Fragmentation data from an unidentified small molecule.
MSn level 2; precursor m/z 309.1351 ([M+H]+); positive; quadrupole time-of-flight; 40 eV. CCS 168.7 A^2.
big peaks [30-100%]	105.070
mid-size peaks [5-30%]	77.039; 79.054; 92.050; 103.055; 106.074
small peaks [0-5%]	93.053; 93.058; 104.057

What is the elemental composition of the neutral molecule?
C17H16N4O2
Putative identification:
2-phenylethyl 1-[(pyridin-3-yl)methyl]-1H-1,2,3-triazole-4-carboxylate
SMILES:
O=C(OCCc1ccccc1)c1cn(Cc2cccnc2)nn1
